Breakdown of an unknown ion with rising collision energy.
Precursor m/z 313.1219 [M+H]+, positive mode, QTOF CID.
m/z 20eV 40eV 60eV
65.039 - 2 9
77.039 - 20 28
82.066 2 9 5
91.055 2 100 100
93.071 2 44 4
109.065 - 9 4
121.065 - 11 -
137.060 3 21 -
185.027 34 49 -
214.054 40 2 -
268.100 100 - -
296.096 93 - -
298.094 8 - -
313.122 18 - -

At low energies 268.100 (C13H18NO3S+) dominates the spectrum; 91.055 (C7H7+) does so at high energies.
Question: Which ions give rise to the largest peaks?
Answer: 296.096 C14H18NO4S+; 268.100 C13H18NO3S+; 214.054 C9H12NO3S+; 185.027 C8H9O3S+; 121.065 C8H9O+; 93.071 C7H9+; 91.055 C7H7+; 77.039 C6H5+
Question: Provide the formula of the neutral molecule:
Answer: C14H20N2O4S
Question: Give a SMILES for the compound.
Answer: COc1ccc(C)cc1S(=O)(=O)N1CCC(C(N)=O)CC1
